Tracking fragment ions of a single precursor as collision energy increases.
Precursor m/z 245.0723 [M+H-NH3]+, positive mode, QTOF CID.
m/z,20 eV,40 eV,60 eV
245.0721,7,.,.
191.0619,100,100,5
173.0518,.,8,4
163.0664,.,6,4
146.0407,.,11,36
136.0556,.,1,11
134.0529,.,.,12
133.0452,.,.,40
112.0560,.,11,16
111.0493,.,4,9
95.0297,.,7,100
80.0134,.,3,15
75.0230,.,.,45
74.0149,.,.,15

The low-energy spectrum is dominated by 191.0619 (C10H8FN2O+), the high-energy spectrum by 95.0297 (C6H4F+).
1. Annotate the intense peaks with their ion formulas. 191.0619 C10H8FN2O+, 95.0297 C6H4F+, 80.0134 C4H2NO+, 75.0230 C6H3+, 74.0149 C6H2+
2. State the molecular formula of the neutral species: C13H12FN3O2
3. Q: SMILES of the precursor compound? NC(=O)CCn1nc(-c2ccc(F)cc2)ccc1=O
